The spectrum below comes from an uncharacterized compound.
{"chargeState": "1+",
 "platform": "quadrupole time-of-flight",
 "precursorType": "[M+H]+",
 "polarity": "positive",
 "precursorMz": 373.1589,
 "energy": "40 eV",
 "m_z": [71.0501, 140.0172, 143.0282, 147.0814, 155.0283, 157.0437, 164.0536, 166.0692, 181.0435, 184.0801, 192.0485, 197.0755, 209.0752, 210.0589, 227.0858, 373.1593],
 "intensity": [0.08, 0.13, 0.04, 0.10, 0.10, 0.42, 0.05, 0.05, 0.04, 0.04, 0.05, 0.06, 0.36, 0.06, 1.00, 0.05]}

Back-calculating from [M+H]+, 373.1589 - 1.0073 yields a neutral mass of 372.1516 Da.
94 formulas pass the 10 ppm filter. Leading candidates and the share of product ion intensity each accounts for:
C17H25FN2O4S -0.8 ppm, 97%
C20H24N2O3S +2.3 ppm, 97%
C19H26ClFO4 +3.4 ppm, 77%
C10H22F2N8O3S +3.4 ppm, 74%
C18H26FO5P +3.9 ppm, 74%
Rather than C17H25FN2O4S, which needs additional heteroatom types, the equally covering C20H24N2O3S is selected (+2.3 ppm, RDBE 10).
So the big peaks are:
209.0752 C10H13N2OS+, loss of C10H12O2
197.0755 C9H13N2OS+, loss of C11H12O2
157.0437 C6H9N2OS+, loss of C14H16O2
155.0283 C6H7N2OS+, loss of C14H18O2
147.0814 C10H11O+, loss of C10H14N2O2S
140.0172 C6H6NOS+, loss of C14H19NO2
71.0501 C4H7O+, loss of C16H18N2O2S
This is 4-methyl-N-[(4R)-8-methyl-3,4-dihydro-2H-1-benzopyran-4-yl]-2-(oxan-3-yl)-1,3-thiazole-5-carboxamide (C20H24N2O3S): Cc1cccc2c1OCCC2NC(=O)c1sc(C2CCCOC2)nc1C
